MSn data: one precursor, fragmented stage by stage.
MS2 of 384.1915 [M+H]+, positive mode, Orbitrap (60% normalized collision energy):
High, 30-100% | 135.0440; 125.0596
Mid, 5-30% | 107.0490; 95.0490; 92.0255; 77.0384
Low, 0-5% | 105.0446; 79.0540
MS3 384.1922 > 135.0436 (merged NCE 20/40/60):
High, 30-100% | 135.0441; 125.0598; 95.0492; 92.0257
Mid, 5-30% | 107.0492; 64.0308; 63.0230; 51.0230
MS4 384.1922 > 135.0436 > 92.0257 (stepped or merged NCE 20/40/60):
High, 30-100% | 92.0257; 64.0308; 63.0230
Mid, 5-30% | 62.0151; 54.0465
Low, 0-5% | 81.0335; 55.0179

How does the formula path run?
C21H26N3O4+ -(C13H19N3O2)-> C8H7O2+ -(C2H3O)-> C6H4O+
{"formula": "C21H25N3O4", "class": "Anilides", "smiles": "COC(=O)c1ccc(N2CCN(C)CC2)c(NC(=O)c2cccc(OC)c2)c1"}
